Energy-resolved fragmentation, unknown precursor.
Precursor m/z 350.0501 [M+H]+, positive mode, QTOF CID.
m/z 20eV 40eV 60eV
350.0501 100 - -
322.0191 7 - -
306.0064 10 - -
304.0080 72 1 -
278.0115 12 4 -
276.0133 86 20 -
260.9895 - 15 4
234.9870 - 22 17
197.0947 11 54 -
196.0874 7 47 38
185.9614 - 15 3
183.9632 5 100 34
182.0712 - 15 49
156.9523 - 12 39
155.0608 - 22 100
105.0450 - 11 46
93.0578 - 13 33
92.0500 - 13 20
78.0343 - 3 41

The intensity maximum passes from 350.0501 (C15H17BrN3O2+) at low energy to 155.0608 (C10H7N2+) at high energy.
- Top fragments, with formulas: 304.0080 C13H11BrN3O+, 276.0133 C12H11BrN3+, 234.9870 C10H8BrN2+, 196.0874 C12H10N3+, 183.9632 C6H5BrN2+, 156.9523 C5H4BrN+, 155.0608 C10H7N2+, 105.0450 C6H5N2+
- Give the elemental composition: C15H16BrN3O2
- Annotation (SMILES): CCOC(=O)c1nc(N(C)Cc2ccncc2)ccc1Br
